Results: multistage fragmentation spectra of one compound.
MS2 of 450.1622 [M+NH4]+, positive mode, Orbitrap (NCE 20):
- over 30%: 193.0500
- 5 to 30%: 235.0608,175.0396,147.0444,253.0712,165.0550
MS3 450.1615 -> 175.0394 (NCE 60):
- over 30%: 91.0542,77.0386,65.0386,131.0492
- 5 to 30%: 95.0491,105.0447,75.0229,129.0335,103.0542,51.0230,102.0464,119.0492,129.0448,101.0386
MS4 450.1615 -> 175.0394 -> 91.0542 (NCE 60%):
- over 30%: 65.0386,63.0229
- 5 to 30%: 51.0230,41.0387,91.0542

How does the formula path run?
C18H28NO12+ -(C8H21NO9)-> C10H7O3+ -(C3O3)-> C7H7+
Which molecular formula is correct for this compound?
C18H24O12
From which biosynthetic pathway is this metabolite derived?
Terpenoids / Monoterpenoids / Iridoids monoterpenoids
Connectivity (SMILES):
CC(=O)OCC1=CC(O)C2C(C(=O)O)=COC(OC3OC(CO)C(O)C(O)C3O)C12
Putative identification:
Asperulosidic acid
Natural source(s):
Morinda citrifolia, Morinda elliptica, Morinda coreia, Galium mollugo, among others
